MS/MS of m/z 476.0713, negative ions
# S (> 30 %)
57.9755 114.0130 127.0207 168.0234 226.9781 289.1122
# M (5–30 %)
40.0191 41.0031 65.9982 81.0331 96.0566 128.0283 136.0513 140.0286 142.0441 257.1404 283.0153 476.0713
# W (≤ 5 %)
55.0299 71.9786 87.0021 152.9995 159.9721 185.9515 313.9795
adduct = [M-H]-
neutral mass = 477.0793
formula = C21H21Cl2N5O2S
fragments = 289.1122 C14H17N4OS-, 283.0153 C11H9Cl2N4O-, 168.0234 C6H6N3OS-, 142.0441 C5H8N3S-, 127.0207 C4H5N3S-, 114.0130 C3H4N3S-, 57.9755 CNS-, 41.0031 C2HO-
groups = amide; thioether; benzene ring; aryl chloride
smiles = CC(NC(=O)CSc1nnc(CC(=O)Nc2ccc(Cl)c(Cl)c2)n1C)c1ccccc1
instrument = Orbitrap ID-X, MSn scans merged into one pseudo-MS2
collision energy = merged NCE 20/30/40/45/60
